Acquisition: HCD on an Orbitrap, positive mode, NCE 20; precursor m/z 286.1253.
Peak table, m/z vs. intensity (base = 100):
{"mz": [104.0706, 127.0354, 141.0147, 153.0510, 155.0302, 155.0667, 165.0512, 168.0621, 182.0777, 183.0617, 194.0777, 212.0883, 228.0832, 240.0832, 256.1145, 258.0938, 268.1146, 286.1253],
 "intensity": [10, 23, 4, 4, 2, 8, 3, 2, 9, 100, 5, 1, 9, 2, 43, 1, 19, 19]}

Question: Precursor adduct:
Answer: [M+H]+
Question: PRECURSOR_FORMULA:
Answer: C14H18F2NO3+
Question: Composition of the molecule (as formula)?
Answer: C14H17F2NO3
Question: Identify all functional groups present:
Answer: ester; secondary amine; benzene ring; aryl fluoride
Question: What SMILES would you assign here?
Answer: CCOC(=O)CNC1CCOC1c1ccc(F)c(F)c1
